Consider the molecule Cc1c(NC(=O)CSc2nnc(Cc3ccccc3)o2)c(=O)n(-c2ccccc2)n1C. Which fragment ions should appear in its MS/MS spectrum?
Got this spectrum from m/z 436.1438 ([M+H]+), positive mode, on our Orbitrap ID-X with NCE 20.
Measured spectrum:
strong (>30%): 436.147 318.104
medium (5-30%): 244.110 204.115 276.082
